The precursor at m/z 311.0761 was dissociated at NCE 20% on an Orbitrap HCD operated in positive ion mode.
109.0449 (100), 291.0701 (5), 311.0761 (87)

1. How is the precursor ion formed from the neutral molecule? [M+H]+
2. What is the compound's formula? C16H11FN4S
3. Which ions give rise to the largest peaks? 291.0701 C16H11N4S+, 109.0449 C7H6F+
4. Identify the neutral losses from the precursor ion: FH (hydrogen fluoride) to 291.0701
5. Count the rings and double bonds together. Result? 13
6. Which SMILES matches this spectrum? Fc1ccc(CSc2nnc3c(n2)[nH]c2ccccc23)cc1
